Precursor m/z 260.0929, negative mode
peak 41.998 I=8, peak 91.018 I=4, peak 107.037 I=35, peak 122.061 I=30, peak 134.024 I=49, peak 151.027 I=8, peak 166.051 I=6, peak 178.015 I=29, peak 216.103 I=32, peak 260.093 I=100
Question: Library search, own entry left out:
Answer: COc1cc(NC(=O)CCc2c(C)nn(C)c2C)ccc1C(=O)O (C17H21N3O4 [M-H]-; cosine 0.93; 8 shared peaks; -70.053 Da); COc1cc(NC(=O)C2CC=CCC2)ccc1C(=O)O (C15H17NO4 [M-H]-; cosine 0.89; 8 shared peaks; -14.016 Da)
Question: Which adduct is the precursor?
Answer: [M-H]-
Question: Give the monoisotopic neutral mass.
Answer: 261.1001
Question: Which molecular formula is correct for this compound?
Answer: C14H15NO4
Question: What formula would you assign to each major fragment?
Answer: 216.103 C13H14NO2-, 134.024 C7H4NO2-, 107.037 C6H5NO-
Question: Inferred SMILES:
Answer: c1(C(=O)O)ccc(NC(=O)C2CC=CC2)cc1OC
Question: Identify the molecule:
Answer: 4-(cyclopent-3-ene-1-amido)-2-methoxybenzoic acid
Question: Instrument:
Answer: Orbitrap ID-X
Question: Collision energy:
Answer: merged NCE 20/30/45/60
